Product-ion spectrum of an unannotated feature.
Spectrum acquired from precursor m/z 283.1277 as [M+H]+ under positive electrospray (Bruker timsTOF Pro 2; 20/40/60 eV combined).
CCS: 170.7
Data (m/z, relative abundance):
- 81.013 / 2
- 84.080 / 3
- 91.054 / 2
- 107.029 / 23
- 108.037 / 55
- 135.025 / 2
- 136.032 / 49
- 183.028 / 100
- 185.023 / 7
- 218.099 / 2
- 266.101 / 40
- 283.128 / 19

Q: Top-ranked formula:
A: C14H19FN2OS
Q: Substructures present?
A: amide; primary amine; thioether; benzene ring; piperidine; aryl fluoride
Q: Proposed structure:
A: CSCc1cc(C(=O)N2CCCC(N)C2)ccc1F
Q: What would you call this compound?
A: 1-{4-fluoro-3-[(methylsulfanyl)methyl]benzoyl}piperidin-3-amine
